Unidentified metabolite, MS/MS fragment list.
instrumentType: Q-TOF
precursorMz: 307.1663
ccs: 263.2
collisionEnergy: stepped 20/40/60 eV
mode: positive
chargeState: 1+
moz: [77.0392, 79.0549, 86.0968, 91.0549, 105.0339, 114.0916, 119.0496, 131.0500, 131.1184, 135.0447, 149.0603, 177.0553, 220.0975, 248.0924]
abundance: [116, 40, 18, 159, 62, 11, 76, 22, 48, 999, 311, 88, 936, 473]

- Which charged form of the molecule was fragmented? [M+H]+
- So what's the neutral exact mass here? 306.1580
- Which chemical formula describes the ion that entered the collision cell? C16H23N2O4+
- Molecular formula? C16H22N2O4
- How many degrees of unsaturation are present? 7
- Which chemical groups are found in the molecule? amide, benzene ring
- SMILES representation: CCN(C)C(=O)C(C)NC(=O)CCc1cccc2c1OCO2
